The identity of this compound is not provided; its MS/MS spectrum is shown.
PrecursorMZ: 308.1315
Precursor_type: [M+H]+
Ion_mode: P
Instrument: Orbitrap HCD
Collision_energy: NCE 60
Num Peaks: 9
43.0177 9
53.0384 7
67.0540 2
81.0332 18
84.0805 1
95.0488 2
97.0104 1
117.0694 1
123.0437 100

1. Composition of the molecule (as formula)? C16H21NO3S
2. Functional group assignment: amide, alcohol, furan, thiophene
3. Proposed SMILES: Cc1cc(C(=O)NCCC(CCO)c2cccs2)c(C)o1
